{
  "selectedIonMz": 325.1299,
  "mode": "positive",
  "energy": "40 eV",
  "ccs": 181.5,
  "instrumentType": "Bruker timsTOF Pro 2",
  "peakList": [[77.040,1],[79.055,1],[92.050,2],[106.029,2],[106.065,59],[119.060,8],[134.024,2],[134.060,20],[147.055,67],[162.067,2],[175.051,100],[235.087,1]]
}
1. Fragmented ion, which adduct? [M+H]+
2. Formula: C17H16N4O3
3. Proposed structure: Cn1cc(C(=O)NCc2ccc(C(N)=O)cc2)c(-c2ccoc2)n1
